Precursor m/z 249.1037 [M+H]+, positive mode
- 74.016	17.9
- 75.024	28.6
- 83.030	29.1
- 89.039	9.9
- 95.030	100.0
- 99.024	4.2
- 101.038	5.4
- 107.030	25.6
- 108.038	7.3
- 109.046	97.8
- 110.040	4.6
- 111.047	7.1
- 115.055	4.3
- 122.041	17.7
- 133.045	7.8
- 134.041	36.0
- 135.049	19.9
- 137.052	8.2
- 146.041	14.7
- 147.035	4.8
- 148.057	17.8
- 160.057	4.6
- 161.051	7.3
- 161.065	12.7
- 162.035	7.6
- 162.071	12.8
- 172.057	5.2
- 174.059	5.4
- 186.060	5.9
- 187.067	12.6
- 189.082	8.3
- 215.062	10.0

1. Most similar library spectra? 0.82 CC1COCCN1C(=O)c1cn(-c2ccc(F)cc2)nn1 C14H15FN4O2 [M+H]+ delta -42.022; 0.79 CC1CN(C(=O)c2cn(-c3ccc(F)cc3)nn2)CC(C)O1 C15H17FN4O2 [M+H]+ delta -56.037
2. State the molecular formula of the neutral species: C13H13FN2O2
3. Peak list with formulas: 146.041 C9H5FN+; 109.046 C7H6F+; 95.030 C6H4F+
4. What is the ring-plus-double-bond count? 8
5. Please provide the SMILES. CC(C)c1c(C(=O)O)cnn1-c1ccc(F)cc1
6. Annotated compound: 1-(4-fluorophenyl)-5-(propan-2-yl)-1H-pyrazole-4-carboxylic acid
7. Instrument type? Bruker timsTOF Pro 2
8. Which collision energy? 60 eV
9. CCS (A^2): 154.0
